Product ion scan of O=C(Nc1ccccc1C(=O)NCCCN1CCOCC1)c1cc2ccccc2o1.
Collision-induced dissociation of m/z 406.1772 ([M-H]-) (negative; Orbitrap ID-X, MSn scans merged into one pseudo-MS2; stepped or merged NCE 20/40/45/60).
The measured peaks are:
406.177   0.26 / 288.135   1.00 /
174.043   0.03 / 161.035   0.63 /
145.041   0.05 / 118.030   0.04 /
117.034   0.56 / 41.998   0.33 /
41.003   0.16
